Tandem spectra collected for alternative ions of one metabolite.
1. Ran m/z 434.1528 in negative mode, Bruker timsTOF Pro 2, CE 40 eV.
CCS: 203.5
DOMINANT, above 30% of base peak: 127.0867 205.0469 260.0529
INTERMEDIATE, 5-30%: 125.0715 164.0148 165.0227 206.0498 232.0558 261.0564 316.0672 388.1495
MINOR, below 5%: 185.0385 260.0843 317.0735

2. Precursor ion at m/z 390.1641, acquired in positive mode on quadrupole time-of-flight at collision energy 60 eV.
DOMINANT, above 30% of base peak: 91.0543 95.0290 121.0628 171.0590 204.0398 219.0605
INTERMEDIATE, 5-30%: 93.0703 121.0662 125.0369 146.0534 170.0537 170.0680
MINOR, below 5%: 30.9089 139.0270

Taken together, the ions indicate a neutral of 389.1546 from 434.1528 as [M+HCOO]-; 389.1568 from 390.1641 as [M+H]+.
{"formula": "C20H21F2N3O3", "fragments": "from the [M+HCOO]- precursor, 260.0529 C14H8F2NO2-, 205.0469 C12H7F2O-, 164.0148 C8H3FNO2-, 127.0867 C6H11N2O-, 125.0715 C6H9N2O-", "smiles": "CCN1CCN(C(=O)NCc2ccc(Oc3ccccc3F)c(F)c2)CC1=O", "name": "4-ethyl-N-{[3-fluoro-4-(2-fluorophenoxy)phenyl]methyl}-3-oxopiperazine-1-carboxamide"}
